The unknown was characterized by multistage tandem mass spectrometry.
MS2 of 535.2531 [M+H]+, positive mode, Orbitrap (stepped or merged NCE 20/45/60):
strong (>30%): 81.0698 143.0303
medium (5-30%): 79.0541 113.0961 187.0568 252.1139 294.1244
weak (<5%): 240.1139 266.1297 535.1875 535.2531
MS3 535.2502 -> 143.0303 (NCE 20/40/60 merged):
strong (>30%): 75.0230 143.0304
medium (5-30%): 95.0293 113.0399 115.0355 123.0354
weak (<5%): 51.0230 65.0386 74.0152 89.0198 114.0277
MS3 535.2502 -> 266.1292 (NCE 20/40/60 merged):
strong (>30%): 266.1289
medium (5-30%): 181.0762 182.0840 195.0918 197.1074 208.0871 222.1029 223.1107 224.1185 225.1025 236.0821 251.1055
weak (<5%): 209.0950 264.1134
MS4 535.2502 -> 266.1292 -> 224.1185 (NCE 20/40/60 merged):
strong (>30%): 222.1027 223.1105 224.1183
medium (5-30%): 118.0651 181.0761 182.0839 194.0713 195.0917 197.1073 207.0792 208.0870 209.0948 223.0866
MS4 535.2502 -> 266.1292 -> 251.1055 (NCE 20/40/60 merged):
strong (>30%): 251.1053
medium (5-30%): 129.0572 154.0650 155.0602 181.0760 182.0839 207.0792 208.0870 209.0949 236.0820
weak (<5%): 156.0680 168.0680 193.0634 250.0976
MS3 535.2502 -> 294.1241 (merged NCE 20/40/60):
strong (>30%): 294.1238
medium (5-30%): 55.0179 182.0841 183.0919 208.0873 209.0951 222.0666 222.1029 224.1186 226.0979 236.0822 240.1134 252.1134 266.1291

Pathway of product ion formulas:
C30H33F2N4O3+ -(C14H17F2NO2)-> C16H16N3O+ -(C2H2O)-> C14H14N3+
C30H33F2N4O3+ -(C14H17F2NO2)-> C16H16N3O+ -(CH3)-> C15H13N3O+
C30H33F2N4O3+ -(C13H17F2NO)-> C17H16N3O2+
Formula: C30H32F2N4O3
Smiles: COC1CCC(n2c(C3CCCC(=O)N3c3ccc(F)c(F)c3)nc3cc(-c4c(C)noc4C)ccc32)CC1
Name: Inobrodib
